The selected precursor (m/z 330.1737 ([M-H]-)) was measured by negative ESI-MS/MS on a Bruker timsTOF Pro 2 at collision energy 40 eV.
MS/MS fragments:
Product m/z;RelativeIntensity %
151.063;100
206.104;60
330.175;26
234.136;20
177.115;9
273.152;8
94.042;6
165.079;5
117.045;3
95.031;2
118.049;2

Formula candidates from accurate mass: C17H22FN5O (+0.4 ppm), C14H28F3NO2S (+5.1 ppm), C17H25N5S (-6.3 ppm), C10H27FN5O4P (+7.6 ppm), C14H26FN5OS (-9.8 ppm); 26 CHNOPSFCl formulas within 10 ppm. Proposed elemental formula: C17H22FN5O. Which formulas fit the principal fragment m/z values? 273.152 C15H18FN4-, 234.136 C11H16N5O-, 206.104 C9H12N5O-, 177.115 C9H13N4-, 151.063 C6H7N4O-. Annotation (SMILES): CNC(=O)c1nc(C2CCN(C(C)c3ccccc3F)CC2)n[nH]1. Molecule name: 3-{1-[1-(2-fluorophenyl)ethyl]piperidin-4-yl}-N-methyl-1H-1,2,4-triazole-5-carboxamide.
